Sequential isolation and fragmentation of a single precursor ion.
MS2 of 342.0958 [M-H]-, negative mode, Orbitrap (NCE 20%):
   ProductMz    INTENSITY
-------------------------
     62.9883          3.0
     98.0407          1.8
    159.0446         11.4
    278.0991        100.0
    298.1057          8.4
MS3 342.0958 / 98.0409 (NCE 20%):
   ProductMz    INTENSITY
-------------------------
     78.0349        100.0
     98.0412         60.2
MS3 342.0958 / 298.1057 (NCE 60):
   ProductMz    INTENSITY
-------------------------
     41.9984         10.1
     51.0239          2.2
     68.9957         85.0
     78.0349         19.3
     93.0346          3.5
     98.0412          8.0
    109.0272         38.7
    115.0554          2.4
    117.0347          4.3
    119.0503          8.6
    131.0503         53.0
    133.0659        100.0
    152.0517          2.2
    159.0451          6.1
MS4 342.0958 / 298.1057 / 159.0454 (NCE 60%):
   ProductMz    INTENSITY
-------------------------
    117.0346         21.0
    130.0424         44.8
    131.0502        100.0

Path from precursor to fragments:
C16H15F3NO4-, minus CO2 gives C15H15F3NO2-, minus C5H8F3N gives C10H7O2-
From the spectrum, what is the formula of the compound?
C16H16F3NO4
Compound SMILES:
O=C(C1COc2ccccc2C1)N1CCC(C(=O)O)(C(F)(F)F)C1
